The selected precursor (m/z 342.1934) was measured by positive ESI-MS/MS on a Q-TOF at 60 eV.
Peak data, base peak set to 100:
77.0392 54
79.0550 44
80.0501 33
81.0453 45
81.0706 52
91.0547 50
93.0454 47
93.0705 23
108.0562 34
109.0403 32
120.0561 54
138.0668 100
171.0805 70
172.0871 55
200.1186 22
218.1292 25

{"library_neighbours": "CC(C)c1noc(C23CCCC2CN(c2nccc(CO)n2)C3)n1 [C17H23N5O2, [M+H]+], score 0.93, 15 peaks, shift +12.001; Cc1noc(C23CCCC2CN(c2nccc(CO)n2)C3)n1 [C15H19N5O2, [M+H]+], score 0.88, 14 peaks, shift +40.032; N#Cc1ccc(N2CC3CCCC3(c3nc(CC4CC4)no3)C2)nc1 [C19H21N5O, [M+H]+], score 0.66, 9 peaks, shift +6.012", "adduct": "[M+H]+", "formula": "C18H23N5O2", "groups": "alcohol, pyrrolidine, pyrimidine", "smiles": "OCc1ccnc(N2CC3CCCC3(c3nc(CC4CC4)no3)C2)n1"}
